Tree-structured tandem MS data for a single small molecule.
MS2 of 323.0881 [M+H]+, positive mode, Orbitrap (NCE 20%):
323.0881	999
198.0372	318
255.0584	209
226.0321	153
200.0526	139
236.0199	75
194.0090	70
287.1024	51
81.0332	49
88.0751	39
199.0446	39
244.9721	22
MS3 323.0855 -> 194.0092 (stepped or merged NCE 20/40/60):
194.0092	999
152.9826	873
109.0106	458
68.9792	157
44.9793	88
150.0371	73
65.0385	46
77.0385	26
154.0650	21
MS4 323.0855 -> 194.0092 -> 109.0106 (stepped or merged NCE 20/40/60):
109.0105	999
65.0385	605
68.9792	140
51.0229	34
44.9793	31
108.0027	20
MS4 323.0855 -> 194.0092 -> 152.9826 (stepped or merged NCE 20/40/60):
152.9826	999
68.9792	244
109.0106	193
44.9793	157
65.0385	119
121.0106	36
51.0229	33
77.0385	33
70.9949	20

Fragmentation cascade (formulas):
C15H19N2O2S2+ -(C6H11NO2)-> C9H8NS2+ -(C3H3NS)-> C6H5S+
C15H19N2O2S2+ -(C6H11NO2)-> C9H8NS2+ -(C2H3N)-> C7H5S2+
formula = C15H18N2O2S2
smiles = Cc1nc(-c2cccs2)c(CCC(=O)N2CCOCC2)s1
